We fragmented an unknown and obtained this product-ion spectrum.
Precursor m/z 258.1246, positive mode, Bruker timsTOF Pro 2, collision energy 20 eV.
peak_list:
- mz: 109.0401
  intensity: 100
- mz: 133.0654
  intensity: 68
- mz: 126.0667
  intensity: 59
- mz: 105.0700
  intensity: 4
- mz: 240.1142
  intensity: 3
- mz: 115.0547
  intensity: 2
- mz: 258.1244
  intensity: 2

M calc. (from [M+H]+): 258.1246 - 1.0073 = 257.1173 Da
Q: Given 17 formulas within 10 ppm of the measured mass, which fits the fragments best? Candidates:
C11H16FN3O3 -1.0 ppm, 98%
C14H15N3O2 +3.5 ppm, 100%
C7H12FN9O +9.5 ppm, 99%
C11H19N3O2S -9.6 ppm, 98%
best_formula=C14H15N3O2 ppm_error=+3.5 rdbe=9
Explaining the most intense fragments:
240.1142 C14H14N3O+, loss of water (H2O)
133.0654 C9H9O+, loss of C5H7N3O
126.0667 C5H8N3O+, loss of C9H8O
109.0401 C5H5N2O+, loss of C9H11NO
105.0700 C8H9+, loss of C6H7N3O2
Fragment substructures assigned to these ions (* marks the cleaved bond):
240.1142 *C1Cc2ccccc2C1NC(=O)c1ccn(C)n1
133.0654 *C1c2ccccc2CC1O
126.0667 *NC(=O)c1ccn(C)n1
109.0401 *C(=O)c1ccn(C)n1
On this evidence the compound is N-[(1R,2R)-2-hydroxy-2,3-dihydro-1H-inden-1-yl]-1-methyl-1H-pyrazole-3-carboxamide (C14H15N3O2), SMILES Cn1ccc(C(=O)NC2c3ccccc3CC2O)n1.
